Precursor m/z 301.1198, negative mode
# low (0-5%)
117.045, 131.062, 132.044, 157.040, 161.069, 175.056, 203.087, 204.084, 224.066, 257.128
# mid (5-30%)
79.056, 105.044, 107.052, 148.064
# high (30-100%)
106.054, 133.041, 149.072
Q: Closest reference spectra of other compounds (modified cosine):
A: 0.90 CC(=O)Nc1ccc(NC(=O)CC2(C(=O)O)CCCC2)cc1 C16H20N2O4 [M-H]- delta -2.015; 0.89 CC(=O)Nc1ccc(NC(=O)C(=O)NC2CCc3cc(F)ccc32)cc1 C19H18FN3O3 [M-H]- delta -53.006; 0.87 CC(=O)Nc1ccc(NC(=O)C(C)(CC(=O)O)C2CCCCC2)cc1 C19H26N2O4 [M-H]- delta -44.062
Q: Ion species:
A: [M-H]-
Q: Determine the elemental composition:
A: C16H18N2O4
Q: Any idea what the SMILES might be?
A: CC(=O)Nc1ccc(NC(=O)C2CC=CCC2C(=O)O)cc1
Q: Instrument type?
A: Bruker timsTOF Pro 2
Q: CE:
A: 60 eV
Q: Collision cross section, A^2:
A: 176.7
